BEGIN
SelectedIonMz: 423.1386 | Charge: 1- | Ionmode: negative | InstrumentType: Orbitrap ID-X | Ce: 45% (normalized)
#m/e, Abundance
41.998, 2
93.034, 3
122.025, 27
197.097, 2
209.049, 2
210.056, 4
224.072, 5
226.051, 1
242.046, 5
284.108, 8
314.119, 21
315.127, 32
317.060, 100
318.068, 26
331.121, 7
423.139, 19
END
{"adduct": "[M-H]-", "formula": "C23H24N2O4S", "name": "N-{4-[(dimethylamino)sulfonyl]phenyl}-4-(2-phenylethoxy)benzamide", "smiles": "CN(C)S(=O)(=O)c1ccc(NC(=O)c2ccc(OCCc3ccccc3)cc2)cc1"}
